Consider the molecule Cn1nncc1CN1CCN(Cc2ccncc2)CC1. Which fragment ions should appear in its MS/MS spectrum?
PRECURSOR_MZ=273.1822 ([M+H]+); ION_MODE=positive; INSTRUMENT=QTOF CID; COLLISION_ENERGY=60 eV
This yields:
+++ [> 30 %]: [80.050, 92.050, 106.066]
++ [5–30 %]: [93.057, 98.084, 70.065, 84.056, 147.092, 119.061, 97.076, 132.068, 83.061, 118.066, 117.058, 68.050, 94.065]
